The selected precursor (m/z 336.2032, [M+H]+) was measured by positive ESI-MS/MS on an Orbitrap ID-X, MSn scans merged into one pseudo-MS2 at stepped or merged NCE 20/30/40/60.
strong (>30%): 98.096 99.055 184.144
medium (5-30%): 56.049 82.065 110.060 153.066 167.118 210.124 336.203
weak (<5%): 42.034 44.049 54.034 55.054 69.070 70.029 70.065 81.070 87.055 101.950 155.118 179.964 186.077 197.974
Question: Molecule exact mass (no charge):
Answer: 335.1957
Question: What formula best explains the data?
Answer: C16H25N5O3
Question: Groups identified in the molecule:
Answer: urea; piperidine
Question: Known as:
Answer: N-[(2-ethyl-1,3-oxazol-4-yl)methyl]-4-[(2-oxoimidazolidin-1-yl)methyl]piperidine-1-carboxamide
Question: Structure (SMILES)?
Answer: C(C1CCN(C(=O)NCc2coc(CC)n2)CC1)N1CCNC1=O
